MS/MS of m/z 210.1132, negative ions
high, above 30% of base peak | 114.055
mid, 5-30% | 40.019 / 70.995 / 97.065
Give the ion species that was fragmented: [M-H]-. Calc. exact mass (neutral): 211.1208. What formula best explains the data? C11H17NO3. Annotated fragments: 114.055 C5H8NO2-, 97.065 C6H9O-, 40.019 C2H2N-. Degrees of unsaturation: 4. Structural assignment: O=C(O)C1CCCN1C(=O)C1CCCC1. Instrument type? Orbitrap ID-X. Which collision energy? NCE 60.
